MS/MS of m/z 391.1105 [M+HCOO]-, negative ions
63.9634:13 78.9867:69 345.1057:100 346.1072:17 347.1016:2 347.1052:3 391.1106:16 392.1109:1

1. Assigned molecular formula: C15H23ClN2O3S
2. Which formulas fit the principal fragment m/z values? 345.1057 C15H22ClN2O3S-, 78.9867 CH3O2S-, 63.9634 O2S-
3. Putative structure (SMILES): CCC(NC(=O)NC(C)CCS(C)(=O)=O)c1ccc(Cl)cc1
4. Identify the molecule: 1-[1-(4-chlorophenyl)propyl]-3-(4-methanesulfonylbutan-2-yl)urea
5. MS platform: Bruker timsTOF Pro 2
6. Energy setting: stepped 20/40/60 eV
7. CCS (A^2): 192.1
